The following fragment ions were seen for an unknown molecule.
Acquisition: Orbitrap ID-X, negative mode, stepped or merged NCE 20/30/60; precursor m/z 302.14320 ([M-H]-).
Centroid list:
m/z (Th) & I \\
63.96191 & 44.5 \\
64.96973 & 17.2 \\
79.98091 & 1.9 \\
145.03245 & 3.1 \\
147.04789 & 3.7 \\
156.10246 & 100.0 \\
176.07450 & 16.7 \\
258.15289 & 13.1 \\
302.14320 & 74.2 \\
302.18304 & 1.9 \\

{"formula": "C14H25NO4S", "smiles": "O=C(O)CCC1CCCN(S(=O)(=O)CCC2CCC2)C1"}
